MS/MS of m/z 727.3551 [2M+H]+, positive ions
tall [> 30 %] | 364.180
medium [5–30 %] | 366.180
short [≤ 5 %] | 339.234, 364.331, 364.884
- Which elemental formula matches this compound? C17H25N5O2S
- Molecular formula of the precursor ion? C34H51N10O4S2+
- Instrument: Bruker timsTOF Pro 2
- CE: 40 eV
- CCS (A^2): 270.5
